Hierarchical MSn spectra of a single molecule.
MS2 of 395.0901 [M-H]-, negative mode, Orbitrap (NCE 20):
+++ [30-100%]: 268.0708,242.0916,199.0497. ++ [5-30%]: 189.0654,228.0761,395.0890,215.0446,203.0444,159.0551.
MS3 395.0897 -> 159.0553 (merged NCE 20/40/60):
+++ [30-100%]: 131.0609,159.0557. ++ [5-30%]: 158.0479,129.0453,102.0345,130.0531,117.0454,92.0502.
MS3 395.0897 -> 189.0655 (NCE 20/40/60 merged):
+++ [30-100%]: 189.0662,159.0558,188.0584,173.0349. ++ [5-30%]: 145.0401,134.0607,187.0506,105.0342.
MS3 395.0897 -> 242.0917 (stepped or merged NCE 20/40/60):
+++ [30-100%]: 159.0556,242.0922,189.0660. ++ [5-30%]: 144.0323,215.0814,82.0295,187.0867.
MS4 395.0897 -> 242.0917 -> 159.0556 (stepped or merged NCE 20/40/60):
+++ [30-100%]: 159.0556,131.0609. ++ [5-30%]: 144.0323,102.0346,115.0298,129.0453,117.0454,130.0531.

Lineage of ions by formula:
C20H16ClN4O3- -(C11H9ClN2O2)-> C9H7N2O-
C20H16ClN4O3- -(C10H7ClN2O)-> C10H9N2O2-
C20H16ClN4O3- -(C7H4ClNO)-> C13H12N3O2- -(C4H5NO)-> C9H7N2O-
FORMULA: C20H17ClN4O3
SMILES: N(C(=O)c1ccc2c(c1)ncc(=O)n2CC(=O)Nc1ccc(Cl)cc1)C1CC1
